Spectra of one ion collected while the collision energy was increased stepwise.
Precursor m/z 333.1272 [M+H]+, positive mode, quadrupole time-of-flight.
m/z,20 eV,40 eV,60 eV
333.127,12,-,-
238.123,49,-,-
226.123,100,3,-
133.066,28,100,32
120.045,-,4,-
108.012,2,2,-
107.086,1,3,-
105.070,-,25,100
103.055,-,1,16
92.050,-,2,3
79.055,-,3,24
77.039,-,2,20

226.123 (C15H16NO+) rules the low-energy spectrum, and 105.070 (C8H9+) rules the high-energy one.
1. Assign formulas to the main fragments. 238.123 C16H16NO+, 226.123 C15H16NO+, 133.066 C9H9O+, 105.070 C8H9+, 103.055 C8H7+, 79.055 C6H7+, 77.039 C6H5+
2. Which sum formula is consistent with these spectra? C17H20N2O3S
3. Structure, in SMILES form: Cc1cc(C)cc(C(=O)Nc2ccc(CNS(C)(=O)=O)cc2)c1
4. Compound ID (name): N-[4-(methanesulfonamidomethyl)phenyl]-3,5-dimethylbenzamide
